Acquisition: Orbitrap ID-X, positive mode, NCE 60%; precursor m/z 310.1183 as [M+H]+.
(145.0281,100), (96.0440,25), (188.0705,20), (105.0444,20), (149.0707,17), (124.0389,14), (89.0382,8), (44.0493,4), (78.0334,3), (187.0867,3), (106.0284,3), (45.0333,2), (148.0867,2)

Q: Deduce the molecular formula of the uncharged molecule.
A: C17H15N3O3
Q: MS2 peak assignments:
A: 188.0705 C11H10NO2+; 145.0281 C9H5O2+; 105.0444 C6H5N2+
Q: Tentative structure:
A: O=C(NCCNC(=O)c1cc2ccccc2o1)c1ccccn1
Q: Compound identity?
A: N-{2-[(1-benzofuran-2-ylcarbonyl)amino]ethyl}-2-pyridinecarboxamide
